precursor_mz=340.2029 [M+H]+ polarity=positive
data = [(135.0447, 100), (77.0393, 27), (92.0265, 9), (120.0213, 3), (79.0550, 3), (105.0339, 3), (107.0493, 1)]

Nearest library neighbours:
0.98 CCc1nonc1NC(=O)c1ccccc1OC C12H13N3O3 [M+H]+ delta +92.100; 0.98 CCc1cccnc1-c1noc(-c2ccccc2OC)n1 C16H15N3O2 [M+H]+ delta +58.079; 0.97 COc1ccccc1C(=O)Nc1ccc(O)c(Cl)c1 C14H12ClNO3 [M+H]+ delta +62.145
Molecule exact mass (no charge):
339.1947
Formulas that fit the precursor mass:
C11H27FN7O2P (+2.5 ppm), C20H25N3O2 (+2.8 ppm), C16H31ClFNO3 (-6.0 ppm), C15H23F2N7 (-7.9 ppm), C14H30ClN3O4 (+9.3 ppm); 29 CHNOPSFCl formulas within 10 ppm
Which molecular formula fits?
C20H25N3O2
Fragment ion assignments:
135.0447 C8H7O2+; 79.0550 C6H7+; 77.0393 C6H5+
Canonical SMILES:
COc1ccccc1C(=O)Nc1ccc(CN2CCN(C)CC2)cc1
MS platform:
Bruker timsTOF Pro 2
Energy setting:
60 eV
Collision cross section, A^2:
192.3
